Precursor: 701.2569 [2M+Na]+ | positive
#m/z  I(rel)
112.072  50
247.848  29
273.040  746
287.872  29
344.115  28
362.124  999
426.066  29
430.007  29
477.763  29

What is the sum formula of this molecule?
C16H22ClN3O3
Report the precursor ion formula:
C32H44Cl2N6NaO6+
Deduced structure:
C1CCC(NC(=O)NC(CC)CO)C(=O)N1c1ccccc1Cl
Which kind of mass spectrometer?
Bruker timsTOF Pro 2
Energy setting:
60 eV
CCS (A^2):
240.2
